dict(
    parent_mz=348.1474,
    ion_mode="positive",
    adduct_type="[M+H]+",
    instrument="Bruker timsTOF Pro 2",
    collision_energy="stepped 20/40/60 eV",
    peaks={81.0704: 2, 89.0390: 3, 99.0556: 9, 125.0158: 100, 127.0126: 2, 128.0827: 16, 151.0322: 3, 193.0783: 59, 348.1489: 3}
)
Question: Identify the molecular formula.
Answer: C18H22ClN3O2
Question: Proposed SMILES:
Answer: o1c(CC)nnc1CNC(=O)C1(c2ccc(Cl)cc2)CCCCC1
